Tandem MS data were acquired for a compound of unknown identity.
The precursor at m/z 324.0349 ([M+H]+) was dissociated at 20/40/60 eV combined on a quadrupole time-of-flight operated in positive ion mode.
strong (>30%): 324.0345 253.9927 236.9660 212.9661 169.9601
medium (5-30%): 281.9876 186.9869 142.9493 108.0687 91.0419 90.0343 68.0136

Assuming [M+H]+, what neutral mass results? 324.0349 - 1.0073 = 323.0276 Da.
Allowing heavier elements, C13H14BrN3O2 fits at +2.1 ppm (RDBE 8).
Which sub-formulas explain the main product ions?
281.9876 C10H9BrN3O2+, loss of propene (C3H6)
253.9927 C9H9BrN3O+, loss of C4H6O
212.9661 C7H6BrN2O+, loss of C6H9NO
186.9869 C6H8BrN2+, loss of C7H7NO2
169.9601 C6H5BrN+, loss of C7H10N2O2
91.0419 C6H5N+, loss of C7H10BrN2O2
90.0343 C6H4N+, loss of C7H11BrN2O2
Explained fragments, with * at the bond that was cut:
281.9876 *c1cc(C(=O)Nc2ncc(C)cc2Br)on1
212.9661 *C(=O)Nc1ncc(C)cc1Br
186.9869 *Nc1ncc(C)cc1Br
169.9601 *c1ncc(C)cc1Br
Result: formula C13H14BrN3O2, SMILES Cc1cnc(NC(=O)c2cc(C(C)C)no2)c(Br)c1
